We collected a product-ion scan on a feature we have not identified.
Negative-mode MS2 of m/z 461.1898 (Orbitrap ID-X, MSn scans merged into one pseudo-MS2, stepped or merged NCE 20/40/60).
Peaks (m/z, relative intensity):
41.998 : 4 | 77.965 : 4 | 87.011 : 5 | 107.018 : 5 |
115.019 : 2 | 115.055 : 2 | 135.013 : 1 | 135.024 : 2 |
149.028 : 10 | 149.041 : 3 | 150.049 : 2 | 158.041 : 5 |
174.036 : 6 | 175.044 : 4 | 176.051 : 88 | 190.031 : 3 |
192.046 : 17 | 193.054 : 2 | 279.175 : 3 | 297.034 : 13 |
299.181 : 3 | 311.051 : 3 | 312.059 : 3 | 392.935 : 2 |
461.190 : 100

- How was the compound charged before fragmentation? [M-H]-
- Formula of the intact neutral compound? C24H31FN2O4S
- Present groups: amide; sulfonamide; benzene ring; aryl fluoride
- Write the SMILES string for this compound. O=C(NS(=O)(=O)N1CCC1)c1cc(C2CC2)c(OCC23CC4CC(CC(C4)C2)C3)cc1F
